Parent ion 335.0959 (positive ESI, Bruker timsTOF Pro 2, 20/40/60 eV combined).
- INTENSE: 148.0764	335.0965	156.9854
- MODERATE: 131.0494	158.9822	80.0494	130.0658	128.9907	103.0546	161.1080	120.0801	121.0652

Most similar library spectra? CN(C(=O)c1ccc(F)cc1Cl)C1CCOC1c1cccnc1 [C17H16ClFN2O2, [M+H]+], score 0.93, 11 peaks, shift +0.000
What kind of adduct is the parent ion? [M+H]+
Formulas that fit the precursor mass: C10H15F5N4OS (-0.1 ppm), C17H16ClFN2O2 (+0.6 ppm), C9H14F4N4O5 (-4.2 ppm), C18H19FOS2 (+7.4 ppm); 87 CHNOPSFCl formulas within 10 ppm
Q: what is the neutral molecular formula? C17H16ClFN2O2
Which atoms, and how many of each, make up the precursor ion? C17H17ClFN2O2+
Write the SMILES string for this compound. CN(C(=O)c1ccc(Cl)cc1F)C1CCOC1c1cccnc1
